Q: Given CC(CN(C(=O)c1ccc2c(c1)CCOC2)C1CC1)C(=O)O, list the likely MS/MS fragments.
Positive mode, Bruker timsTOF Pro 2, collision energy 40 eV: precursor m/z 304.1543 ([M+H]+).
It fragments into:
77.039 2
79.055 2
103.054 13
105.070 8
133.065 24
161.060 100
Collision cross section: 171.9
